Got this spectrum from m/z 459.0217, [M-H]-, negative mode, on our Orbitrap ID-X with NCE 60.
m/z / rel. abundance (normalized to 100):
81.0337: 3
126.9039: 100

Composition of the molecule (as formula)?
C20H17IN2O3
What's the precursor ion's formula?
C20H16IN2O3-
RDBE:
13
Give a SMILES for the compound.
COc1ccc(N2C(=O)c3cc(I)ccc3NC2c2ccc(C)o2)cc1
